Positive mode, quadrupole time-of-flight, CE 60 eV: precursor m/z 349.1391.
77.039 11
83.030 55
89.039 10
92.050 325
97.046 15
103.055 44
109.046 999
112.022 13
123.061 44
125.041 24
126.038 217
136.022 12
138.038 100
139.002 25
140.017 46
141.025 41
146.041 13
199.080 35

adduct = [M+H]+
neutral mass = 348.1308
formula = C18H21FN2O2S
precursor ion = C18H22FN2O2S+
fragments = 109.046 C7H6F+
groups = amide, benzene ring, pyridine, aryl fluoride
smiles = Cc1ccc(S(=O)CC(=O)NC(c2ccc(F)cc2)C(C)C)nc1
name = N-[1-(4-fluorophenyl)-2-methylpropyl]-2-[(5-methylpyridin-2-yl)sulfinyl]acetamide
